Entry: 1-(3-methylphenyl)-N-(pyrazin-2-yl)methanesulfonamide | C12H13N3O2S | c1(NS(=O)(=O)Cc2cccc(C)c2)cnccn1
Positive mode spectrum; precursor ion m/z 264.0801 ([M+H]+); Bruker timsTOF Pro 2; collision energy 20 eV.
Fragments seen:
big peaks (> 30 %):
200.1191, 105.0703 [C8H9+]
mid-size peaks (5–30 %):
173.1076, 108.0569
small peaks (≤ 5 %):
264.0819 [C12H14N3O2S+], 83.0612, 82.0530
